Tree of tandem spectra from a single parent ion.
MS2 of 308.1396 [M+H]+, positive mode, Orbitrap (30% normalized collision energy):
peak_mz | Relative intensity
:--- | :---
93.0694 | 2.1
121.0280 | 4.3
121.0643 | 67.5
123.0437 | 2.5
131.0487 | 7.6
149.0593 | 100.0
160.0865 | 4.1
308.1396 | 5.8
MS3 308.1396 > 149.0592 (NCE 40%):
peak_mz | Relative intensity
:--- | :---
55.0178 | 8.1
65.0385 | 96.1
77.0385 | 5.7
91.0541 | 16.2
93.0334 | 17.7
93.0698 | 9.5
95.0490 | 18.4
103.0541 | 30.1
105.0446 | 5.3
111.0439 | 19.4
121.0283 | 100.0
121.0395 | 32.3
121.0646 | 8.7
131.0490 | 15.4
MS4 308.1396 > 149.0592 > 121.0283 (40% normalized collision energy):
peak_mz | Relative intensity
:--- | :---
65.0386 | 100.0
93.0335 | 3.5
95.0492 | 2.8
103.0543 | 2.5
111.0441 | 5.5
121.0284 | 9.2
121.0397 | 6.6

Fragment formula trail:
C18H18N3O2+ -(C9H9N3)-> C9H9O2+ -(C2H4)-> C7H5O2+
Neutral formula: C18H17N3O2
Give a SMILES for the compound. c1(-c2ccn[nH]2)ccc(NC(=O)c2ccccc2OCC)cc1
